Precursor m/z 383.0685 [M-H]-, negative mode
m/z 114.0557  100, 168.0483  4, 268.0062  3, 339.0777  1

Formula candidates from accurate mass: C17H15F3N2O3S (+0.6 ppm), C10H21ClF3N4O2PS (-1.5 ppm), C11H14ClN10O2P (+7.9 ppm); 196 CHNOPSFCl formulas within 10 ppm
MolecularFormula: C17H15F3N2O3S
Suggested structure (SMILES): O=C(O)C1CCCN1C(=O)Cc1csc(-c2cccc(C(F)(F)F)c2)n1
MS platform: Bruker timsTOF Pro 2
Energy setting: 40 eV
CCS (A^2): 193.3
